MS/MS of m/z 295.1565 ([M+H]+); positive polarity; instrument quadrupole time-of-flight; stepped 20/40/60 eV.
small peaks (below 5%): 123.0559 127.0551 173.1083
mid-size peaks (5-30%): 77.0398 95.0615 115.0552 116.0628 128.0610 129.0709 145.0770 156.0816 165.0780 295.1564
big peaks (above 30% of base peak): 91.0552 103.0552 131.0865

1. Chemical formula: C17H18N4O
2. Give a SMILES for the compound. Cc1ccn(Cc2nc(C3(c4ccccc4)CCC3)no2)n1
